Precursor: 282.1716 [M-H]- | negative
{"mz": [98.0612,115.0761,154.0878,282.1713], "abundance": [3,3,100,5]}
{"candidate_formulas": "C15H25NO4 (+1.8 ppm), C16H26FNS (+6.6 ppm), C8H22FN7O3 (+7.3 ppm); 11 CHNOPSFCl formulas within 10 ppm", "formula": "C15H25NO4", "groups": "carboxylic acid, amide", "name": "rac-2-({[(3aR,6aS)-hexahydro-2H-cyclopenta[b]furan-3a-yl]formamido}methyl)-2-ethylbutanoic acid", "smiles": "CCC(CC)(CNC(=O)C12CCCC1OCC2)C(=O)O", "instrument": "Bruker timsTOF Pro 2", "collision_energy": "40 eV"}
